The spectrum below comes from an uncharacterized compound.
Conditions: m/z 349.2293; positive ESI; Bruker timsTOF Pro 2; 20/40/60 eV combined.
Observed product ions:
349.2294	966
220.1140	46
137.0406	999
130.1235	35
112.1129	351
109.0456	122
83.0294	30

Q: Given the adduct [M+H]+, what is the neutral mass? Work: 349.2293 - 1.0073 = 348.2220 Da.
23 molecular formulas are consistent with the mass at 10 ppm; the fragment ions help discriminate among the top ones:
C20H29FN2O2 +2.1 ppm, 97%
C15H30ClFN6 +4.5 ppm, 87%
C13H26F2N8O +6.5 ppm, 37%
C15H27F3N6 -8.3 ppm, 32%
Assigning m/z 130.1235 as C7H16NO+ works for C20H29FN2O2; the same peak has no subformula in C15H30ClFN6.
Chosen: C20H29FN2O2. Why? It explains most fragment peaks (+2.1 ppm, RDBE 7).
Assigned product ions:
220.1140 C13H15FNO+, loss of C7H15NO
137.0406 C8H6FO+, loss of C12H24N2O
130.1235 C7H16NO+, loss of C13H14FNO
112.1129 C7H14N+, loss of C13H16FNO2
109.0456 C7H6F+, loss of C13H24N2O2; fluorobenzyl
Compound: Cc1ccc(C(=O)N2CCC(OCCN3CCCCC3)CC2)c(F)c1; Formula: C20H29FN2O2
